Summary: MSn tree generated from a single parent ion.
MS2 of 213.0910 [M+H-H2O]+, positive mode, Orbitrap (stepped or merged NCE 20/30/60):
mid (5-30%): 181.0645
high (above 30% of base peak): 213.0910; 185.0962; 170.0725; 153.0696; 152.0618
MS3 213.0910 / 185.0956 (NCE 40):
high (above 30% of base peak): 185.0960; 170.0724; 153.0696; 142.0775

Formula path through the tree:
C14H13O2+, minus CO gives C13H13O+
1. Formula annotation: C14H14O3
2. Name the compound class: Kavalactones
3. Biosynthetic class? Shikimates and Phenylpropanoids > Styrylpyrones > Kavalactones and derivatives
4. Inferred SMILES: COC1=CC(=O)OC(C=Cc2ccccc2)C1
5. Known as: Kawain
